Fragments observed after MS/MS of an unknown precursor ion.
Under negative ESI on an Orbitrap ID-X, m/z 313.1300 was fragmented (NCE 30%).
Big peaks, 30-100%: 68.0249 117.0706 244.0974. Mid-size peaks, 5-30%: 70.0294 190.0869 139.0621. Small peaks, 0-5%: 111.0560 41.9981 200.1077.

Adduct [M-H]- -> M = 313.1300 + 1.0073 = 314.1373 Da
A 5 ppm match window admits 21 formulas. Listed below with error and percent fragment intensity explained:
C11H19ClN8O +0.8 ppm, 100%
C16H18N4O3 -2.0 ppm, 100%
C8H20ClFN8O2 -2.9 ppm, 93%
C9H18N10OS -4.1 ppm, 100%
Tie-break: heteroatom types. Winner C16H18N4O3 (-2.0 ppm, RDBE 10); runner-up C11H19ClN8O needs more element kinds.
Diagnostic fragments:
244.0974 C14H14NO3-, loss of C2H3N3
190.0869 C11H12NO2-, loss of C5H5N3O
139.0621 C5H7N4O-, loss of C11H10O2
117.0706 C9H9-, loss of C7H8N4O3
70.0294 C3H4NO-, loss of C13H13N3O2
68.0249 C2H2N3-, loss of C14H15NO3
Each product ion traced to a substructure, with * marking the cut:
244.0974 *CCC(=O)N1CC(C(=O)O)C(c2ccccc2)C1
190.0869 *N1CC(C(=O)O)C(c2ccccc2)C1
139.0621 *N(*)C(=O)CCn1ccnn1
68.0249 *n1ccnn1
Best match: O=C(O)C1CN(C(=O)CCn2ccnn2)CC1c1ccccc1 [C16H18N4O3]
